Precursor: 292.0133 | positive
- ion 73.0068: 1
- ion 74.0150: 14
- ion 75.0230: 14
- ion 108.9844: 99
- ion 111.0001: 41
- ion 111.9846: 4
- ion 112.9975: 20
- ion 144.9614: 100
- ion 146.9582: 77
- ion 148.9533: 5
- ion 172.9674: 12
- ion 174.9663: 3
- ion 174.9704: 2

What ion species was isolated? [M+H]+
Based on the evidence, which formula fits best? C11H11Cl2NO4
Fragment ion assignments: 144.9614 C6H3Cl2+; 111.0001 C6H4Cl+; 108.9844 C6H2Cl+; 75.0230 C6H3+; 74.0150 C6H2+
Equivalents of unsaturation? 6
Substructure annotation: carboxylic acid, amide, benzene ring, aryl chloride
Best-matching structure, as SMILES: CC(NC(=O)COc1cc(Cl)cc(Cl)c1)C(=O)O
Substance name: (2R)-2-[2-(3,5-dichlorophenoxy)acetamido]propanoic acid
MS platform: Bruker timsTOF Pro 2
Which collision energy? 60 eV
Collision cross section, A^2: 167.6
